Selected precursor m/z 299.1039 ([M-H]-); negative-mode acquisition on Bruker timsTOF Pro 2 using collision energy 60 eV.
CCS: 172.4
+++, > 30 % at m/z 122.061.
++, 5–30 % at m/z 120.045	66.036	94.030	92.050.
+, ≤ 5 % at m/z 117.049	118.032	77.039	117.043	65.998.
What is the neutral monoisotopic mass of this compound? 300.1110. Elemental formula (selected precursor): C16H15N2O4-. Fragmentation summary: 122.061 C7H8NO-, 120.045 C7H6NO-, 66.036 C4H4N-. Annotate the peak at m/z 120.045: C7H6NO-. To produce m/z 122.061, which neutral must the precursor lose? C9H7NO3. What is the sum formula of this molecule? C16H16N2O4. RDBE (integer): 10. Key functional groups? carboxylic acid; amide; benzene ring. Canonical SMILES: O=C(O)CN(C(=O)c1noc2c1CCCC2)c1ccccc1.
